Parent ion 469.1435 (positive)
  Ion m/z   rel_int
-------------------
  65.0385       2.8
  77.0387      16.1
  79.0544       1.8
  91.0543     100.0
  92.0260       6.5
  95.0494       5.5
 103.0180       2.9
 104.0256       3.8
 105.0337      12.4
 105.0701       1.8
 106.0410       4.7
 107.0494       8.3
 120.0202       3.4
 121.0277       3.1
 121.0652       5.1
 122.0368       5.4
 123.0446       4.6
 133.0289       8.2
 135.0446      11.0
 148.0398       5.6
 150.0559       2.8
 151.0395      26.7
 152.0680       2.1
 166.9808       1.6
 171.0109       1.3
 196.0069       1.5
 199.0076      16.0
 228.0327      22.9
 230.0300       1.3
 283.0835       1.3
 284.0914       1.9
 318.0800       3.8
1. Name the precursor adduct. [M+H]+
2. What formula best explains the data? C24H24N2O6S
3. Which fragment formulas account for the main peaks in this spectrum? 228.0327 C9H10NO4S+; 199.0076 C8H7O4S+; 105.0337 C7H5O+; 91.0543 C7H7+; 77.0387 C6H5+
4. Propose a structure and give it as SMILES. c1cc(NC(=O)c2ccc(OC)c(S(=O)(=O)N(C)Cc3ccccc3)c2)cc2c1OCCO2
5. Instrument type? Bruker timsTOF Pro 2
6. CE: 60 eV
7. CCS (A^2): 209.8
